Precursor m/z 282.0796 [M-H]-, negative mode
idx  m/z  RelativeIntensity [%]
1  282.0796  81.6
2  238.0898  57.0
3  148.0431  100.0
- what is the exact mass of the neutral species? 283.0878
- From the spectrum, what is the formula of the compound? C13H17NO4S
- Precursor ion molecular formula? C13H16NO4S-
- Unsaturation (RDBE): 6
- Deduced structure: Cc1ccc(C(=O)O)cc1S(=O)(=O)N1CCCCC1
- Which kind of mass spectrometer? Orbitrap ID-X
- Collision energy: NCE 20%
